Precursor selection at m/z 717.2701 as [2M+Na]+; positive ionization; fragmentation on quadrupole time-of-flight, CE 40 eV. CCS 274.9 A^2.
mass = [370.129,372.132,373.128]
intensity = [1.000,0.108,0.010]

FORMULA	C18H22ClN3O2
